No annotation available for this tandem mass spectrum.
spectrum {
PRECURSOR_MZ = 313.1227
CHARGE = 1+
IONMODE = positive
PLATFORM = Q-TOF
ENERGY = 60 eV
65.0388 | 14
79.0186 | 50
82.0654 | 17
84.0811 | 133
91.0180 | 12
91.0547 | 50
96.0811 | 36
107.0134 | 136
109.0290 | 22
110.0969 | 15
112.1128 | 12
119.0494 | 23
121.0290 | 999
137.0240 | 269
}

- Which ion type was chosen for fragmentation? [M+H]+
- So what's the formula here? C14H20N2O4S
- SMILES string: CC(N)C1CCCCN1S(=O)(=O)c1ccc2c(c1)OCO2
